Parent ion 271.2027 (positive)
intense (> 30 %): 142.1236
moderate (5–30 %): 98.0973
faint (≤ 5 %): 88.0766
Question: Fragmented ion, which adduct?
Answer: [M+H]+
Question: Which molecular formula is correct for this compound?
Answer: C14H26N2O3
Question: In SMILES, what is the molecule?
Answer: CC1CC(N(C)CC2CCN(CCO)CC2)C(=O)O1
Question: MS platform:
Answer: Bruker timsTOF Pro 2
Question: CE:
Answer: 40 eV
